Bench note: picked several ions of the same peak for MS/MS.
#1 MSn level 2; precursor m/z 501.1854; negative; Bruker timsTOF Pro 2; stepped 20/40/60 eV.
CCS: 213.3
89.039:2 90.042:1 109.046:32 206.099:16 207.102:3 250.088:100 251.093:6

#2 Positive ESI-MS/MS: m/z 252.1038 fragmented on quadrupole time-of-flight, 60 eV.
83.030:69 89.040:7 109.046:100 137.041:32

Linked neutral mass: 251.0963 from 501.1854 as [2M-H]-, 251.0965 from 252.1038 as [M+H]+
formula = C13H14FNO3
fragments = from the [M+H]+ precursor, 137.041 C8H6FO+, 109.046 C7H6F+
smiles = Cc1ccc(C(=O)N2CCC(C(=O)O)C2)c(F)c1
name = 1-(2-fluoro-4-methylbenzoyl)pyrrolidine-3-carboxylic acid
